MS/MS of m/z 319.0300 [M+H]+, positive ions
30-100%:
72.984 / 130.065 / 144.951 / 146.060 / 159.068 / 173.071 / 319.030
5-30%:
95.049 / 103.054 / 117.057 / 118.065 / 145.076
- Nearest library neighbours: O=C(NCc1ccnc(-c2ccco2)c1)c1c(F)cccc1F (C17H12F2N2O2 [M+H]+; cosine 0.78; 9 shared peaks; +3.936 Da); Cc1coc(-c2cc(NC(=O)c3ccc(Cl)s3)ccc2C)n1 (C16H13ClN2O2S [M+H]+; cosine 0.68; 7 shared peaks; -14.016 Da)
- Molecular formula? C15H11ClN2O2S
- Double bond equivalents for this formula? 11
- Please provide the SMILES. O=C(NCc1ccnc(-c2ccco2)c1)c1ccc(Cl)s1
- Instrument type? Orbitrap ID-X, MSn scans merged into one pseudo-MS2
- Collision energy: NCE 20/40/45/60 merged
